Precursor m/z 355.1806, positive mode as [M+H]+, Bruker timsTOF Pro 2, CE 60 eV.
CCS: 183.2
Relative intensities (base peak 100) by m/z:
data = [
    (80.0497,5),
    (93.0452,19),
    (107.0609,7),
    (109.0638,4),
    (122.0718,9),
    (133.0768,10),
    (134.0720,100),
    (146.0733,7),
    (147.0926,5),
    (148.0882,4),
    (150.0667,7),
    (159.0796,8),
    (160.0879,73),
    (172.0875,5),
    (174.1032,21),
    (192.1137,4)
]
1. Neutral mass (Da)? 354.1726
2. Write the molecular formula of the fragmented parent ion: C16H27N4O3S+
3. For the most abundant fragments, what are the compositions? 174.1032 C10H12N3+, 160.0879 C9H10N3+, 134.0720 C7H8N3+, 133.0768 C8H9N2+, 93.0452 C5H5N2+
4. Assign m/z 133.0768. C8H9N2+
5. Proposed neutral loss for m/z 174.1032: C6H15NO3S
6. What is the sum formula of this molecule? C16H26N4O3S
7. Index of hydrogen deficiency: 6
8. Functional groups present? methoxy; aniline nitrogen; sulfonamide; pyrrolidine; pyrimidine
9. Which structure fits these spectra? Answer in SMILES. COC1CC(CNS(=O)(=O)CC2CCC2)N(c2cc(C)ncn2)C1
